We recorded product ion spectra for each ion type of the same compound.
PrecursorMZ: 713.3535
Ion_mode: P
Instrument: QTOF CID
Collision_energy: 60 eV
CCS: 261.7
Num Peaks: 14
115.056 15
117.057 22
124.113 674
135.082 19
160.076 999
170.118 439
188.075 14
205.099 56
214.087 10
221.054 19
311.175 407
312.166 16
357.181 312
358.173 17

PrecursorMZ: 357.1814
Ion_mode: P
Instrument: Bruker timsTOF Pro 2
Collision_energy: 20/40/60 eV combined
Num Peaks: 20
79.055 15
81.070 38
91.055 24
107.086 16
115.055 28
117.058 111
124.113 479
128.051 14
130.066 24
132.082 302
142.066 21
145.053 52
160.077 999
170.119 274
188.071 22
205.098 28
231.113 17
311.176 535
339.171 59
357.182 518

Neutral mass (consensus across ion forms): 356.1731 from 713.3535 as [2M+H]+, 356.1741 from 357.1814 as [M+H]+
- Give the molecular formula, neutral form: C20H24N2O4
- What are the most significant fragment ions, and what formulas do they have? from the [2M+H]+ precursor, 357.181 C20H25N2O4+, 311.175 C19H23N2O2+, 170.118 C9H16NO2+, 160.076 C10H10NO+, 124.113 C8H14N+
- Inferred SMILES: CN1C(=O)CC(C(=O)N2C(C(=O)O)CC3CCCCC32)c2ccccc21
